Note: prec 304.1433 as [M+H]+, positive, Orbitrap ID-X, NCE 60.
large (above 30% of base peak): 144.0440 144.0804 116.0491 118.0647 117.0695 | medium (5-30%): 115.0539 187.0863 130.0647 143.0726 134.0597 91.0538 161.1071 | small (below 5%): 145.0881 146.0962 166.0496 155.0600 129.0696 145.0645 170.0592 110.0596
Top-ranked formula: C19H17N3O. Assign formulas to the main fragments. 144.0804 C10H10N+, 144.0440 C9H6NO+, 118.0647 C8H8N+, 117.0695 C9H9+, 116.0491 C8H6N+. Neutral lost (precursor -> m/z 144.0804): C9H8N2O. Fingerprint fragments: 130.0647 = indolylmethyl (quinolinium), 91.0538 = benzyl/tropylium. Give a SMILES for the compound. c1ccc2c(c1)CCCC2=NNC(=O)c1c[nH]c2ccccc12.
